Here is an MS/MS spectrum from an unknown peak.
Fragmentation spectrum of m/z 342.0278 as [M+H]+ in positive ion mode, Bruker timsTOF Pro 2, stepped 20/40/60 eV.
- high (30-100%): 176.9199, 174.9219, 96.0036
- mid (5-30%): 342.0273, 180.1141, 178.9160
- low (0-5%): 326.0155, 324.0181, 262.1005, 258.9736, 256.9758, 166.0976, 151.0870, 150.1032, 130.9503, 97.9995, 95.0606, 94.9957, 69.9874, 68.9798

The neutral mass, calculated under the [M+H]+ assumption, is 342.0278 - 1.0073 = 341.0205 Da.
Allowing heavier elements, C13H16BrN3OS fits at +2.3 ppm (RDBE 7).
Proposed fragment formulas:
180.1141 C9H14N3O+, loss of C4H3BrS
174.9219 C5H4BrS+, loss of C8H13N3O
150.1032 C8H12N3+, loss of C5H5BrOS
96.0036 C5H4S+, loss of C8H13BrN3O
94.9957 C5H3S+, loss of C8H14BrN3O
Structural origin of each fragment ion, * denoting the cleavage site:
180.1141 *CNC1CCOC1c1nccn1C
174.9219 *Cc1ccc(Br)s1
96.0036 *Cc1ccc(*)s1
94.9957 *Cc1ccc(*)s1
Compound: (2S,3S)-N-[(5-bromothiophen-2-yl)methyl]-2-(1-methyl-1H-imidazol-2-yl)oxolan-3-amine. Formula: C13H16BrN3OS. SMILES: Cn1ccnc1C1OCCC1NCc1ccc(Br)s1.
